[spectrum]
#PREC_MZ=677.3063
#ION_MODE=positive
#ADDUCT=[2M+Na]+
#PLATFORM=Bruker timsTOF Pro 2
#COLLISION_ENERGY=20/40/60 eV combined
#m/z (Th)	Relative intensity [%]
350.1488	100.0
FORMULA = C18H21N3O3
